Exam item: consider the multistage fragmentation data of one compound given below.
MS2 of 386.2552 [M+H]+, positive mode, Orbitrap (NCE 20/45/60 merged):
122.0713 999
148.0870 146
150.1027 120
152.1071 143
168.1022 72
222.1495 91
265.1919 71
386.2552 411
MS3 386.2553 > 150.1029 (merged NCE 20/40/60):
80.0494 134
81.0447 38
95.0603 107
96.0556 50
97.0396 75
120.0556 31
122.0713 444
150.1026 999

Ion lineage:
C21H32N5O2+ -(C13H20N2O2)-> C8H12N3+
1. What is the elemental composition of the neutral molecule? C21H31N5O2
2. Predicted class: Organoheterocyclic compounds > Diazinanes > Piperazines
3. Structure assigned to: buspirone
4. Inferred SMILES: O=C1CC2(CCCC2)CC(=O)N1CCCCN1CCN(c2ncccn2)CC1
